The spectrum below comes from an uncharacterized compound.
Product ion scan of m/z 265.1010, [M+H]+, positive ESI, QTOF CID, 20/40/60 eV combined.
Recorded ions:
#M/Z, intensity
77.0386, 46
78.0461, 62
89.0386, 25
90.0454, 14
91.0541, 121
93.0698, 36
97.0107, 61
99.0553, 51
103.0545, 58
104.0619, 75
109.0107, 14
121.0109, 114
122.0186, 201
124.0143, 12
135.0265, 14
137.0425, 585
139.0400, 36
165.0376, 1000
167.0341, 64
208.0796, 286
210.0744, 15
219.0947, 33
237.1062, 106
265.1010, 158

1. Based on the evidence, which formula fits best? C13H16N2O2S
2. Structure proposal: CSc1ccc(C)c(C(=O)N2CCNC(=O)C2)c1
